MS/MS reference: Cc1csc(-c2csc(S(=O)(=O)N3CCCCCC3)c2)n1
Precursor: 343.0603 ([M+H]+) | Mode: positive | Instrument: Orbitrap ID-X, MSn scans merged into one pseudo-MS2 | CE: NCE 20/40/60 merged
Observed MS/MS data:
m/z (Th) & RA & label \\
44.9793 & 7 &  \\
70.0647 & 9 & C4H8N+ \\
70.9948 & 9 &  \\
98.0961 & 9 & C6H12N+ \\
179.9935 & 21 & C8H6NS2+ \\
181.0014 & 26 & C8H7NS2+ \\
182.0092 & 18 & C8H8NS2+ \\
343.0600 & 100 & C14H19N2O2S3+ \\
